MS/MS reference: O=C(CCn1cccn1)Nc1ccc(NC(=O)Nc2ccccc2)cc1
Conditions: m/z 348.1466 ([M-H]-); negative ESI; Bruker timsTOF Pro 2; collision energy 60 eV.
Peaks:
tall (> 30 %): 67.031 [C3H3N2-] | medium (5–30 %): 92.052 [C6H6N-], 133.040 [C7H5N2O-] | short (≤ 5 %): 65.015 [C3HN2-], 161.074 [C9H9N2O-]
